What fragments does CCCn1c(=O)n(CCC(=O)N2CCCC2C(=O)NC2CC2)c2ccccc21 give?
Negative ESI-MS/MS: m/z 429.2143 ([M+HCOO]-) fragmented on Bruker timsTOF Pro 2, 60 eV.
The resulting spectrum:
132.0328		15
133.0417		49
145.0777		4
175.0878		100
Collision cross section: 202.8
